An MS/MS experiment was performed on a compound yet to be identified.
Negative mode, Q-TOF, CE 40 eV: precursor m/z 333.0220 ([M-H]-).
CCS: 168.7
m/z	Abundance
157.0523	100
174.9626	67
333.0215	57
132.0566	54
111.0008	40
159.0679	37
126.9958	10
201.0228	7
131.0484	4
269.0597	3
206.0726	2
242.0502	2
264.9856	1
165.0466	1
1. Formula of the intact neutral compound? C14H11ClN4O2S
2. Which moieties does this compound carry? aniline nitrogen, sulfonamide, benzene ring, pyridine, pyrazole, aryl chloride
3. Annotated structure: N(c1cnccc1-n1cccn1)S(=O)(=O)c1cccc(Cl)c1
